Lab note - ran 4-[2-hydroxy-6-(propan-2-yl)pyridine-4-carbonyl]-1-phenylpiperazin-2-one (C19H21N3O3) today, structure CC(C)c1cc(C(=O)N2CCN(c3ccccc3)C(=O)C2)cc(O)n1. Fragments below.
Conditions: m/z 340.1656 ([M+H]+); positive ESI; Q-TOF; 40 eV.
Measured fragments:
**MEDIUM** 93.0704; 108.0815; 120.0815; 207.1138
**TALL** 132.0810; 136.0761; 164.0715; 283.1445
